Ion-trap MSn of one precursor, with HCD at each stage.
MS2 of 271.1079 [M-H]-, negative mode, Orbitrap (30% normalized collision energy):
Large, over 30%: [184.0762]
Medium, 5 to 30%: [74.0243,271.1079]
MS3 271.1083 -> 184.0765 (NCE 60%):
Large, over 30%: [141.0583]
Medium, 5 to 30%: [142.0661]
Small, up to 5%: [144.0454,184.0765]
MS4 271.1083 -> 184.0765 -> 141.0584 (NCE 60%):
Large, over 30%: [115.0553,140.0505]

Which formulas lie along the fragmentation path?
C15H15N2O3- -(C3H5NO2)-> C12H10NO- -(C2H3O)-> C10H7N-
{"formula": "C15H16N2O3", "smiles": "CC(=O)c1ccc2cc(NCC(N)C(=O)O)ccc2c1", "name": "L-ANAP"}
